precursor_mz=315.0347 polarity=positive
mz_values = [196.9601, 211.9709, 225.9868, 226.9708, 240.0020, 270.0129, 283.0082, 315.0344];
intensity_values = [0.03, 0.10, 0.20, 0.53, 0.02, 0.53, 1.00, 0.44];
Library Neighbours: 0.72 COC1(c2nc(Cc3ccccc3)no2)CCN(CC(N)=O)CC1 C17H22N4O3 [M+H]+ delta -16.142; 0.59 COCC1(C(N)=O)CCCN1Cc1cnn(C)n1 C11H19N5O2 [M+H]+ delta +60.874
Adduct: [M+H]+
Formula: C12H15BrN2O3
Neutral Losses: CH4O (methanol) to 283.0082; CH3NO (formamide (or NH3 + CO)) to 270.0129
Smiles: COC(=O)c1ccc(Br)cc1CN(C)CC(N)=O
Instrument: Bruker timsTOF Pro 2
Collision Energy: 20 eV
Ccs: 160.7
